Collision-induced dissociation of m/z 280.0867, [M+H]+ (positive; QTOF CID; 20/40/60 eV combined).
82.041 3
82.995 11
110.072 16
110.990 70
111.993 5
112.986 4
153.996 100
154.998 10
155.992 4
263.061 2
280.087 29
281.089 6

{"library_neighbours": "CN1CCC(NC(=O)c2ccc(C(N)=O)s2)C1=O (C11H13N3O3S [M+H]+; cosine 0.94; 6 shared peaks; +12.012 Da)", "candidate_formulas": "C11H13N5O2S (+1.5 ppm), C8H14FN5O3S (-2.6 ppm), C9H18N3O3PS (-4.4 ppm); 28 CHNOPSFCl formulas within 10 ppm", "formula": "C11H13N5O2S", "fragments": "153.996 C6H4NO2S+; 110.990 C5H3OS+; 110.072 C5H8N3+", "rdbe": "8", "smiles": "CCn1ncnc1CNC(=O)c1ccc(C(N)=O)s1"}
